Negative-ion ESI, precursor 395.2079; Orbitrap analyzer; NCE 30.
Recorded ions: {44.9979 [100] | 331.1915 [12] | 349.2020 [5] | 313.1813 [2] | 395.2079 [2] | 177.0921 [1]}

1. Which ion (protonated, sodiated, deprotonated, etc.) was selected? [M+HCOO]-
2. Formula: C20H30O5
3. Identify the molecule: kamebakaurin
4. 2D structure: C=C1C(=O)C23C(O)CC4C(C)(C)CCC(O)C4(CO)C2CCC1C3O
5. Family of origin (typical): Lamiaceae
